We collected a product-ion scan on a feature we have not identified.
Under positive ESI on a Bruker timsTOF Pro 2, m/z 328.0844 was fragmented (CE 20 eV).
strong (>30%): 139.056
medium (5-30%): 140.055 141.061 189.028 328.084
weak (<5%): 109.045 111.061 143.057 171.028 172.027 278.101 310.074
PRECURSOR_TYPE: [M+H]+
Uncharged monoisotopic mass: 327.0763
PRECURSOR_FORMULA: C15H19FNO2S2+
Note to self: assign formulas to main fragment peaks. 141.061 C7H11NS+, 139.056 C8H8FO+, 109.045 C7H6F+
How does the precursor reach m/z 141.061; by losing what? C8H8FO2S
MolecularFormula: C15H18FNO2S2
Structure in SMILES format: COc1ccc(F)cc1CS(=O)Cc1csc(C(C)C)n1
